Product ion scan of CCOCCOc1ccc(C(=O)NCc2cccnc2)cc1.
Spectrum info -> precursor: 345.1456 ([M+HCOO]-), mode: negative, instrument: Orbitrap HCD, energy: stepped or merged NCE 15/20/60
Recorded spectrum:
(44.9976,100)
(195.0209,7)
(299.1392,13) "C17H19N2O3-"
